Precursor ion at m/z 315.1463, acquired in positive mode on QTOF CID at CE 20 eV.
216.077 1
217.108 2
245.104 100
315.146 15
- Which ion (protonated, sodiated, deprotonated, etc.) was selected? [M+H]+
- Neutral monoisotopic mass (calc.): 314.1379
- Give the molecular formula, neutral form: C16H18N4O3
- Fragment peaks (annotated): 245.104 C12H13N4O2+
- RDB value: 10
- Candidate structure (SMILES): CC(C)C(=O)N1CCN(c2oc(-c3ccco3)nc2C#N)CC1
